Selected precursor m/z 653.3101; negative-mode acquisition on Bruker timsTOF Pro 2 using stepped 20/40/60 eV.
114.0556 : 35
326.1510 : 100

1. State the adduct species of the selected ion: [2M-H]-
2. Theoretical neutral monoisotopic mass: 327.1583
3. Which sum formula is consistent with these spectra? C18H21N3O3
4. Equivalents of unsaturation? 10
5. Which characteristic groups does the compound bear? carboxylic acid, amide, benzene ring, pyrrolidine, pyrazole
6. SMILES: C1CN(C(=O)Cc2c(C)nn(-c3ccccc3)c2C)CC1C(=O)O
